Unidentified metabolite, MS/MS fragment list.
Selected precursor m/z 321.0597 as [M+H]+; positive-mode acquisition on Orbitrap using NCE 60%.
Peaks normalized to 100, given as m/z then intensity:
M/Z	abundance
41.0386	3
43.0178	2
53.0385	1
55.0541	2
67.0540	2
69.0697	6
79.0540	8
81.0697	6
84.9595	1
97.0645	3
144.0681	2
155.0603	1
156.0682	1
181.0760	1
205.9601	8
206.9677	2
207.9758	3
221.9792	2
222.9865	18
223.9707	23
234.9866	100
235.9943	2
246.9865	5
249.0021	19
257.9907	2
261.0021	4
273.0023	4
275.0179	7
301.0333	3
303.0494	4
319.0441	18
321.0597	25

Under [M+H]+, neutral M equals 321.0597 - 1.0073 = 320.0524 Da.
Elemental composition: C15H17BrN2O, 0.0 ppm, RDBE 8.
With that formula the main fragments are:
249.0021 C11H10BrN2+, loss of C4H8O
234.9866 C10H8BrN2+, loss of C5H10O
222.9865 C9H8BrN2+, loss of C6H10O
205.9601 C9H5BrN+, loss of C6H13NO
79.0540 C6H7+, loss of C9H11BrN2O
Assign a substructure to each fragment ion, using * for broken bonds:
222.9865 *N(*)c1ccc2ccc(Br)cc2n1
205.9601 *c1ccc2ccc(Br)cc2n1
With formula C15H17BrN2O, the structure that explains the spectrum is OCC1CCN(c2ccc3ccc(Br)cc3n2)CC1.
